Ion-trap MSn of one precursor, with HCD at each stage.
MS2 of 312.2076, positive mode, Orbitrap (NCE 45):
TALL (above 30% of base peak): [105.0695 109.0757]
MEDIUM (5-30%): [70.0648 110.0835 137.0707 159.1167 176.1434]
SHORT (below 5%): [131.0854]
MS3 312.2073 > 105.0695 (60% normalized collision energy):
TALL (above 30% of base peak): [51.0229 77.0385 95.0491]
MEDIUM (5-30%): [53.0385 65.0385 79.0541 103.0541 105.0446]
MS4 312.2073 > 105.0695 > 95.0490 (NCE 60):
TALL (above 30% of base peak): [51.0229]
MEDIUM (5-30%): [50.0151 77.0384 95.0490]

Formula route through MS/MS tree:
C19H26N3O+ -(C11H17N3O)-> C8H9+
Precursor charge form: [M+H]+
Proposed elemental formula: C19H25N3O
Annotation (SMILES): Cc1ccccc1CC1CCCN1C(=O)Cc1c(C)n[nH]c1C
